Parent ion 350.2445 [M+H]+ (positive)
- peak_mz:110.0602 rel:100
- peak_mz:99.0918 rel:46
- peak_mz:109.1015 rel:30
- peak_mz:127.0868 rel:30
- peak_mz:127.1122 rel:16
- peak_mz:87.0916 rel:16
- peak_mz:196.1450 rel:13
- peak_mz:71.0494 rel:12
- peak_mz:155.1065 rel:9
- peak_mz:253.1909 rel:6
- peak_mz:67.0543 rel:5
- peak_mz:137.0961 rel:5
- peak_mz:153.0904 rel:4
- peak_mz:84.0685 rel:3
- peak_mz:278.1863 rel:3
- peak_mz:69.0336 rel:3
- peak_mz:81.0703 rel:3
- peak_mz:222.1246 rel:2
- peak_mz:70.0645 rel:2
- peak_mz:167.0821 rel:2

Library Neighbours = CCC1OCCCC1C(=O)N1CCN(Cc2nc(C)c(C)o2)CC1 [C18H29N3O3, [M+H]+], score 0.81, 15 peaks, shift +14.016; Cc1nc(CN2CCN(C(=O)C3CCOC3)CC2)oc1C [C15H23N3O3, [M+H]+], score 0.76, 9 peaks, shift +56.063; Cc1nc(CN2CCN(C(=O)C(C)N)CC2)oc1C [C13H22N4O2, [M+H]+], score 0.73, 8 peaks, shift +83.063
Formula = C19H31N3O3
Fragments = 110.0602 C6H8NO+, 109.1015 C8H13+, 99.0918 C5H11N2+
Groups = amide; tertiary amine; piperazine
Smiles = c1(CN2CCN(C(=O)C3CCCOC3C(C)C)CC2)nc(C)c(C)o1
Instrument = Bruker timsTOF Pro 2
Collision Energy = 40 eV
Ccs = 186.0
